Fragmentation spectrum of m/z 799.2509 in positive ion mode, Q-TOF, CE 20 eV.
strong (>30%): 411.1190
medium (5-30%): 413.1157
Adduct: [2M+Na]+
Formula: C19H21ClN4O3
Precursor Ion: C38H42Cl2N8NaO6+
Rdbe: 11
